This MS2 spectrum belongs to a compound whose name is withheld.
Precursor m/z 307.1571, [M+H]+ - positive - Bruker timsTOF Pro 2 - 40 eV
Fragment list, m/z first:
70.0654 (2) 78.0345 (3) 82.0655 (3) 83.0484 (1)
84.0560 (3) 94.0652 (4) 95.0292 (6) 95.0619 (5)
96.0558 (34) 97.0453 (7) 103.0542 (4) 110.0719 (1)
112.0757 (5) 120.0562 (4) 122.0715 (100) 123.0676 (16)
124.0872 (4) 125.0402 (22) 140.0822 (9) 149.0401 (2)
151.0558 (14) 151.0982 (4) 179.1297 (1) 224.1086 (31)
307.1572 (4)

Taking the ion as [M+H]+, the neutral mass is 307.1571 - 1.0073 = 306.1498 Da.
Got 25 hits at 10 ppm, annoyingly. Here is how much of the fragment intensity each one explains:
C8H19FN10S -0.2 ppm, 100%
C15H19FN4O2 +2.0 ppm, 100%
C10H20ClFN8 +4.8 ppm, 97%
C18H18N4O +5.8 ppm, 95%
C8H16F2N10O +7.1 ppm, 100%
Same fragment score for C15H19FN4O2 and C8H19FN10S; reported formula C15H19FN4O2 (error +2.0 ppm, RDBE 8).
Working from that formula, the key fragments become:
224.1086 C12H15FNO2+, loss of C3H5N3
151.0558 C9H8FO+, loss of C6H12N4O
125.0402 C7H6FO+, loss of C8H14N4O
122.0715 C6H8N3+, loss of C9H12FNO2
97.0453 C6H6F+, loss of C9H14N4O2
96.0558 C4H6N3+, loss of C11H14FNO2
95.0292 C6H4F+, loss of C9H16N4O2
Proposed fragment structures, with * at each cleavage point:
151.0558 *CC(*)COc1ccc(F)cc1
125.0402 *COc1ccc(F)cc1
122.0715 *C1CCc2ncnn2C1
97.0453 *c1ccc(F)cc1
It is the C15H19FN4O2 compound drawn as OC(CNC1CCc2ncnn2C1)COc1ccc(F)cc1.
